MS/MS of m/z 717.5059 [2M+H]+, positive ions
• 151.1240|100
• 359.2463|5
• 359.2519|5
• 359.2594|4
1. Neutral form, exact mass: 358.2481
2. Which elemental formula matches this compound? C19H30N6O
3. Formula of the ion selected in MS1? C38H61N12O2+
4. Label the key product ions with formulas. 359.2519 C19H31N6O+; 151.1240 C9H15N2+
5. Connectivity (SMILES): CN1C(=O)CC(CNCc2cn(C)nc2C(C)(C)C)C1c1nccn1C
6. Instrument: Bruker timsTOF Pro 2
7. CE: 40 eV
